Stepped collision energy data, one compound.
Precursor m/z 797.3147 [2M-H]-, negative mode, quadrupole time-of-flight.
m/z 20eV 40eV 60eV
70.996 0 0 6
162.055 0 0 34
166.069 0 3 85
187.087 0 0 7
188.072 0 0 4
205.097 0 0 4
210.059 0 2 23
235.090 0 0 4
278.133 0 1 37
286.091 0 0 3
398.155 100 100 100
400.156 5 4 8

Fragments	278.133 C14H20N3OS-, 166.069 C9H12NS-, 162.055 C9H8NO2-
Formula	C21H25N3O3S
Smiles	Cc1nc(C2CCCC2)sc1C(=O)N1CCN(C(=O)c2ccccc2O)CC1
